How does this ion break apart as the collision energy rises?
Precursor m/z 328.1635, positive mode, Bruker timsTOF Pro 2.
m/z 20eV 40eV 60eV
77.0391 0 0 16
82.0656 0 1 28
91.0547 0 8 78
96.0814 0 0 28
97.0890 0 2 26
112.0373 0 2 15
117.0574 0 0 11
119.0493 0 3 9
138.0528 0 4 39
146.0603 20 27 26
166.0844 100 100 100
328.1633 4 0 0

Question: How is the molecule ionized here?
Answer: [M+H]+
Question: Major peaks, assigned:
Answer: 166.0844 C7H11F3N+, 146.0603 C9H8NO+, 138.0528 C5H7F3N+, 117.0574 C8H7N+, 112.0373 C3H5F3N+, 97.0890 C6H11N+, 96.0814 C6H10N+, 91.0547 C7H7+
Question: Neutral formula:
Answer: C16H20F3N3O
Question: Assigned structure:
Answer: COc1ccc(CNC2CCC(C(F)(F)F)N(C)C2)cc1C#N
Question: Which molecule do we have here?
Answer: 2-methoxy-5-({[1-methyl-6-(trifluoromethyl)piperidin-3-yl]amino}methyl)benzonitrile
